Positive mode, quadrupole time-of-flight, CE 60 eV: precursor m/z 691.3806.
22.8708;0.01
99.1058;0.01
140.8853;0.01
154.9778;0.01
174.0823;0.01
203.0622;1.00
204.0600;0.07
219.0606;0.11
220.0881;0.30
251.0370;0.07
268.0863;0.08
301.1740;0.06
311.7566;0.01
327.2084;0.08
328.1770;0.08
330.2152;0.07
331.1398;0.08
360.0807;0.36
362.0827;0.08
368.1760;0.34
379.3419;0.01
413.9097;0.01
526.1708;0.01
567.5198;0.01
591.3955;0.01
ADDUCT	[2M+H]+
FORMULA	C19H24FN3O2
SMILES	Cn1cc(-c2ccc(F)c(C(=O)NCC3(C)CCCCC3O)c2)cn1
NAME	2-fluoro-N-[(2-hydroxy-1-methylcyclohexyl)methyl]-5-(1-methyl-1H-pyrazol-4-yl)benzamide
